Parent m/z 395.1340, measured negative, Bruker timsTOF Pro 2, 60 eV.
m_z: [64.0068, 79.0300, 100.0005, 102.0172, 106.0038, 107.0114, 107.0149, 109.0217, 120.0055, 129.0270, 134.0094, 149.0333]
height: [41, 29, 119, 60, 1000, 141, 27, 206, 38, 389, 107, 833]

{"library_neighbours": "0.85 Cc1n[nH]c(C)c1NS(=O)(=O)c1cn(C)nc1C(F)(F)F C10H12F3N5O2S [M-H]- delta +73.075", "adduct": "[M-H]-", "neutral_mass": "396.1409", "formula": "C18H19F3N4O3", "fragments": "149.0333 C5H4F3N2-, 134.0094 C4HF3N2-, 129.0270 C5H3F2N2-", "smiles": "Cc1ccc(NC(=O)c2cnn(C)c2C(F)(F)F)cc1C(=O)N1CCOCC1"}
